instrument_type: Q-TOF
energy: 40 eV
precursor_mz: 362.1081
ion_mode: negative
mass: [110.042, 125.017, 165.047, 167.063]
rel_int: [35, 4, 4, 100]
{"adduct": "[M-H]-", "neutral_mass": "363.1150", "formula": "C18H19ClFN3O2", "fragments": "167.063 C8H8FN2O-; 165.047 C8H6FN2O-; 125.017 C7H6Cl-; 110.042 C6H5FN-", "smiles": "CN(CC(=O)NCC(=O)Nc1ccc(F)cc1)Cc1ccccc1Cl", "name": "2-{[(2-chlorophenyl)methyl](methyl)amino}-N-{[(4-fluorophenyl)carbamoyl]methyl}acetamide"}
